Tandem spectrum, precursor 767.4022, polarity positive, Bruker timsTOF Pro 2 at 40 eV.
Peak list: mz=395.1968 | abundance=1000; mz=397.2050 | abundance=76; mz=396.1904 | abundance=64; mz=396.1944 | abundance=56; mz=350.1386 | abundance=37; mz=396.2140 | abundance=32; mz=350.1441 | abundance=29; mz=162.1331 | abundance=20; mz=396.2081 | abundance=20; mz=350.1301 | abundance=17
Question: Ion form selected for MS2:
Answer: [2M+Na]+
Question: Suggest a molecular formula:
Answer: C22H24N6
Question: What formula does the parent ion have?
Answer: C44H48N12Na+
Question: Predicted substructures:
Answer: tertiary amine, benzene ring, pyrimidine
Question: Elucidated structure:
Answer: CC(Nc1cc(-c2ccccc2)nc2ncnn12)C(c1ccccc1)N(C)C
